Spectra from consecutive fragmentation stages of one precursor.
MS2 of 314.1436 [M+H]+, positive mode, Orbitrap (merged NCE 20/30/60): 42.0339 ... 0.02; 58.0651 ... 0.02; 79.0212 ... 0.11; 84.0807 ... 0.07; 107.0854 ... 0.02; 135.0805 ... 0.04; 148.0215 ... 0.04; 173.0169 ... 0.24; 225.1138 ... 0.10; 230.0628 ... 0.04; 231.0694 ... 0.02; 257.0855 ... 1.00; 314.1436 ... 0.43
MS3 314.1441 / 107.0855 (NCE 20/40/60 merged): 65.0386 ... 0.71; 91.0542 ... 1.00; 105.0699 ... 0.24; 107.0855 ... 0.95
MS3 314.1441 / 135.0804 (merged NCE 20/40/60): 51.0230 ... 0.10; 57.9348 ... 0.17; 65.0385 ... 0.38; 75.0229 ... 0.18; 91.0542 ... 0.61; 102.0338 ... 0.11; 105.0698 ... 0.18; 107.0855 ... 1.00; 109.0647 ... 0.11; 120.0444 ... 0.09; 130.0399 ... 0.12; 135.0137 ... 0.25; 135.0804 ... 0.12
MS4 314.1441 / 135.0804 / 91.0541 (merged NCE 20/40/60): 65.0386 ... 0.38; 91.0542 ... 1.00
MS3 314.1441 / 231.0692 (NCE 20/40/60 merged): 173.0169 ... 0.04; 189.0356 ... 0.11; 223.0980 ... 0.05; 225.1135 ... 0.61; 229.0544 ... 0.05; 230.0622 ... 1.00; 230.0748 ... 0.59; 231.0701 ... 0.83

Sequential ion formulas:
C16H20N5S+, minus C5H9N gives C11H11N4S+
- Provide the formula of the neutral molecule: C16H19N5S
- SMILES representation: Cc1nc(N2CCN(C)CC2)nc2c1Nc1ccccc1S2
